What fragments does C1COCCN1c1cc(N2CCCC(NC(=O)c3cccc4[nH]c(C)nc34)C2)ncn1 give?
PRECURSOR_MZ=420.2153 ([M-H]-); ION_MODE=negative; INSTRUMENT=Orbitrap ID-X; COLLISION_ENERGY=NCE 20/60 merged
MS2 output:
(420.215 1.00)
(131.061 0.72)
(174.067 0.45)
(156.056 0.18)
(110.036 0.15)
(179.093 0.14)
(41.998 0.08)
(130.053 0.06)
